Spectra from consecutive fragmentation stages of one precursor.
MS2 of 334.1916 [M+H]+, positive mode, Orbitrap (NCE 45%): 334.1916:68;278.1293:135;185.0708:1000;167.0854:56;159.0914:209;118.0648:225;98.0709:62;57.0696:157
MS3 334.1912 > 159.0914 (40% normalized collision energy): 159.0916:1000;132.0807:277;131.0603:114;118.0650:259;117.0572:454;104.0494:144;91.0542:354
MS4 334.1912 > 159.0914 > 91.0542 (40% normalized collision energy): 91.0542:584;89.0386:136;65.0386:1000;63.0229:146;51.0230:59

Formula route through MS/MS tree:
C21H24N3O+ -(C11H13NO)-> C10H11N2+
FORMULA: C21H23N3O
SMILES: Cc1c(C(=O)Nc2ccc(C(C)(C)C)cc2)cnn1-c1ccccc1
NAME: N-(4-tert-butylphenyl)-5-methyl-1-phenylpyrazole-4-carboxamide
